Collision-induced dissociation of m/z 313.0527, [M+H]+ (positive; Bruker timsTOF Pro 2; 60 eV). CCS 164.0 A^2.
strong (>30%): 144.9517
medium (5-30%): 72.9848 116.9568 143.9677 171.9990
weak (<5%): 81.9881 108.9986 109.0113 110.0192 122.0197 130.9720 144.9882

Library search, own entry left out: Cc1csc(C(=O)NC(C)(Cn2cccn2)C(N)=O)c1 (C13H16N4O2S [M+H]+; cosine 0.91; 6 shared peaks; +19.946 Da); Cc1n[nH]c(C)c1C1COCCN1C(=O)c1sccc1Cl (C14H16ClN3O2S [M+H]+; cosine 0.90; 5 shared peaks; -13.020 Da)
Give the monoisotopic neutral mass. 312.0448
Formulas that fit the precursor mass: C8H14FN4O4PS (-1.0 ppm), C12H13ClN4O2S (+2.1 ppm), C9H16F4O3S2 (-7.3 ppm), C8H15ClF2O8 (+9.8 ppm); 82 CHNOPSFCl formulas within 10 ppm
MolecularFormula: C12H13ClN4O2S
Assigned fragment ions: 171.9990 C7H7ClNS+, 144.9517 C5H2ClOS+, 143.9677 C5H3ClNS+, 116.9568 C4H2ClS+, 81.9881 C4H2S+
Q: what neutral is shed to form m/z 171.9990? C5H7N3O2
What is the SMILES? c1ccn(CC(C)(NC(=O)c2cscc2Cl)C(N)=O)n1
Annotated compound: 2-[(4-chlorothiophen-3-yl)formamido]-2-methyl-3-(1H-pyrazol-1-yl)propanamide
